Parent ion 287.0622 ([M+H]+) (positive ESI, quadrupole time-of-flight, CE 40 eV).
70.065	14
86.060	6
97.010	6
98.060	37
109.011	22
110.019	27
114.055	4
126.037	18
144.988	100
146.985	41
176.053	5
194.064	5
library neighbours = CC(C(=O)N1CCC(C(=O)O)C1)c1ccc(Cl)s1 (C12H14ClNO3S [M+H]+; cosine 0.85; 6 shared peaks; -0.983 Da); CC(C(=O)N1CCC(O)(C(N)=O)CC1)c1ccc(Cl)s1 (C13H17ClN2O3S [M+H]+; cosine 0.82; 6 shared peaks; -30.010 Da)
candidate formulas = C12H15ClN2O2S (+2.3 ppm), C8H5F3N8O (+3.8 ppm), C10H17ClFO4P (+4.3 ppm), C10H11F5N2S (-4.8 ppm), C15H11FN2OS (-9.4 ppm); 50 CHNOPSFCl formulas within 10 ppm
formula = C12H15ClN2O2S
smiles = O=C1CCC(C(=O)NCCc2ccc(Cl)s2)CN1
